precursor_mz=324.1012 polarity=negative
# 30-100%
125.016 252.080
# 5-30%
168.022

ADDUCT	[M-H]-
NEUTRAL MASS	325.1081
CANDIDATE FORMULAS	C16H20ClNO4 (+1.2 ppm), C8H18F3N3O7 (-3.7 ppm), C12H18F3N3O2S (+4.0 ppm); 56 CHNOPSFCl formulas within 10 ppm
FORMULA	C16H20ClNO4
FRAGMENTS	252.080 C13H15ClNO2-, 168.022 C8H7ClNO-, 125.016 C7H6Cl-
SMILES	Cc1c(Cl)cccc1C(=O)N(CCC(=O)O)CC1CCCO1
INSTRUMENT	Bruker timsTOF Pro 2
COLLISION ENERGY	40 eV
CCS	178.6
